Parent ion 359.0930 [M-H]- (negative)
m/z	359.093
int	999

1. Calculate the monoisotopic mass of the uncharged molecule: 360.1005
2. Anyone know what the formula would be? C15H16N6O3S
3. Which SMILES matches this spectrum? O=c1[nH]c2ccc(S(=O)(=O)N3CCN(c4cccnn4)CC3)cc2[nH]1
4. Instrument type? Orbitrap ID-X
5. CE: NCE 20%
